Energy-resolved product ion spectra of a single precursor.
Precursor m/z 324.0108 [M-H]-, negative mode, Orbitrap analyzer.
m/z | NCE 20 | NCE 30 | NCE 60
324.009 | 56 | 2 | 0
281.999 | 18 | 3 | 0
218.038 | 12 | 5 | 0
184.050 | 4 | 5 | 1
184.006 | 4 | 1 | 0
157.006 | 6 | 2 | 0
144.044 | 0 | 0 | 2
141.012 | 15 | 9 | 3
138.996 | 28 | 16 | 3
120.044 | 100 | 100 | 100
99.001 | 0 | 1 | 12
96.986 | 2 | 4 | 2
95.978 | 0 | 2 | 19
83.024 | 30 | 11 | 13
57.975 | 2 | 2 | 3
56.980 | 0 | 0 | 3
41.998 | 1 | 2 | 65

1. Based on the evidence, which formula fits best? C12H11N3O4S2
2. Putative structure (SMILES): CC(=O)Nc1ncc(S(=O)(=O)NC(=O)c2ccccc2)s1
